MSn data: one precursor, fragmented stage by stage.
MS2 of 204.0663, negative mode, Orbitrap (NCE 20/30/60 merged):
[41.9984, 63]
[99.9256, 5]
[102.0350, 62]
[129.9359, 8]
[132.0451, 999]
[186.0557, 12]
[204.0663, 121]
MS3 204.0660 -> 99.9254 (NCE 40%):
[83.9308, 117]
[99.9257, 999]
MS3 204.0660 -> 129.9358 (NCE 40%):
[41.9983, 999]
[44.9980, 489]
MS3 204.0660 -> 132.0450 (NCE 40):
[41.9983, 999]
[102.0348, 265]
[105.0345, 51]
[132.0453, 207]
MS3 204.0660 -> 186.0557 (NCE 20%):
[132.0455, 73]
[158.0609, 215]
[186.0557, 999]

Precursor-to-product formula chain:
C11H10NO3- -(C3H4O2)-> C8H6NO-
C11H10NO3- -(H2O)-> C11H8NO2-
adduct: [M-H]-
formula: C11H11NO3
smiles: O=C(O)CCN1Cc2ccccc2C1=O
